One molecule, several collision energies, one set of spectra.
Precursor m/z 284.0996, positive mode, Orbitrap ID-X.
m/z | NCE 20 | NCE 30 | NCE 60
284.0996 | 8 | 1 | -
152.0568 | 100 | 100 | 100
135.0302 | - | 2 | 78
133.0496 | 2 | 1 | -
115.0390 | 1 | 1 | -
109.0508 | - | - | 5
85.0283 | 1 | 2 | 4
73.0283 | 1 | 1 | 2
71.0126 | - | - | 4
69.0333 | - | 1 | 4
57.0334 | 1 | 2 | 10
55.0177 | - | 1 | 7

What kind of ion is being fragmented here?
[M+H]+
What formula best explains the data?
C10H13N5O5
What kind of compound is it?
Nucleosides, nucleotides, and analogues / Purine nucleosides
Structure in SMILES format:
c1nc2c(N)[nH]c(=O)nc2n1C1OC(CO)C(O)C1O
What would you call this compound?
isoguanosine
